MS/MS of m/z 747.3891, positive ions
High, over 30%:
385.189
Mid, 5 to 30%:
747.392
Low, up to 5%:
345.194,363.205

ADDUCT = [2M+Na]+
FORMULA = C23H26N2O2
GROUPS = amide, alcohol, benzene ring, indole, piperidine
SMILES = [nH]1c(C(=O)N2CCC(O)(Cc3cccc(C)c3)CC2)cc2ccc(C)cc12
INSTRUMENT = Bruker timsTOF Pro 2
COLLISION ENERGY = 20/40/60 eV combined
CCS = 277.4
